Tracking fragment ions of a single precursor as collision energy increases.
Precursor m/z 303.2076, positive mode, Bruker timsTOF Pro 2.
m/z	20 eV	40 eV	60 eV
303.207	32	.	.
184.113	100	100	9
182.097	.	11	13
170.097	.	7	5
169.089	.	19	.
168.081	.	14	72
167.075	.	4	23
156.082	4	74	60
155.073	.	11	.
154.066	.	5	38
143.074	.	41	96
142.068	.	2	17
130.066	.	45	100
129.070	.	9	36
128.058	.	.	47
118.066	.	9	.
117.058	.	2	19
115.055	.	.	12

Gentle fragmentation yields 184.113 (C13H14N+) as the main ion, while stronger fragmentation makes 130.066 (C9H8N+) the main ion.
Adduct	[M+H]+
Fragments	184.113 C13H14N+, 182.097 C13H12N+, 169.089 C12H11N+, 168.081 C12H10N+, 167.075 C12H9N+, 156.082 C11H10N+, 155.073 C11H9N+, 154.066 C11H8N+
Formula	C18H26N2O2
Name	1-ethoxy-3-[2-(1H-indol-2-yl)piperidin-1-yl]propan-2-ol
Smiles	CCOCC(O)CN1CCCCC1c1cc2ccccc2[nH]1
